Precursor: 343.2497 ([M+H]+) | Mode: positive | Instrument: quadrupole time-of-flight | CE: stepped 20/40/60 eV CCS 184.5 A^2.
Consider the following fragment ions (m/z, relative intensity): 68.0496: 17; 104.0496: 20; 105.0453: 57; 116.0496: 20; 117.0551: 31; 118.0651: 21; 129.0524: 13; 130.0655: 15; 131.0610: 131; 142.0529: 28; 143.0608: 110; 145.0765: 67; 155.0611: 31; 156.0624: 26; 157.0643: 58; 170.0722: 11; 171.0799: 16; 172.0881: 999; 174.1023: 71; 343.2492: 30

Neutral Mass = 342.2420
Precursor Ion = C20H31N4O+
Fragments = 174.1023 C10H12N3+; 172.0881 C10H10N3+; 145.0765 C9H9N2+; 143.0608 C9H7N2+; 131.0610 C8H7N2+
Formula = C20H30N4O
Rdbe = 8
Groups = secondary amine; pyridine; pyrazole
Smiles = CCC(CC)C1CC(NCc2cn(C)nc2-c2cccnc2)CCO1
